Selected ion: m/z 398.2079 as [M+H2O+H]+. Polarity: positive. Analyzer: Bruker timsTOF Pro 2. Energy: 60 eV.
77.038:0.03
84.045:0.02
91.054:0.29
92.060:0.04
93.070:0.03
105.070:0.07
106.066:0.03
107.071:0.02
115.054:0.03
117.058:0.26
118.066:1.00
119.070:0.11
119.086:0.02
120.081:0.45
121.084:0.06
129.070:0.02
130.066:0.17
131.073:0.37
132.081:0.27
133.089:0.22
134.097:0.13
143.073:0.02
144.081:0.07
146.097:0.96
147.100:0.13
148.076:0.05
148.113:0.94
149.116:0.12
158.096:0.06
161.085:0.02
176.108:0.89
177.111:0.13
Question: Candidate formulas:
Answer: C22H25N3O3 (+1.2 ppm), C19H26FN3O4 (-1.8 ppm), C17H34ClN3S2 (+4.7 ppm), C13H30N7O2PS (-4.9 ppm), C14H26FN5O6 (+8.8 ppm); 58 CHNOPSFCl formulas within 10 ppm
Question: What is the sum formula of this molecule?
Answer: C22H25N3O3
Question: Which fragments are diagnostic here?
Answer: 91.054 = benzyl/tropylium
Question: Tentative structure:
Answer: CN(CCN1C(=O)c2ccccc2C1=O)Cc1ccccc1N1CCOCC1
Question: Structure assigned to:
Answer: 2-{2-[methyl({[2-(morpholin-4-yl)phenyl]methyl})amino]ethyl}-2,3-dihydro-1H-isoindole-1,3-dione
